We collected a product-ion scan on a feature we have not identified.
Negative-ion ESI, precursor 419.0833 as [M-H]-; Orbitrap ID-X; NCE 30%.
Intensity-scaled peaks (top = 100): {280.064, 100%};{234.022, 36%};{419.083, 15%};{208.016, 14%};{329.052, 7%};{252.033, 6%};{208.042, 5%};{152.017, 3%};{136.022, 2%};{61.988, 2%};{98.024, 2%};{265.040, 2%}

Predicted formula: C20H21ClN2O4S. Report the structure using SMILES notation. CCOC(=O)c1c(NC(=O)C2CC(=O)N(c3ccc(Cl)cc3)C2)sc(C)c1C.
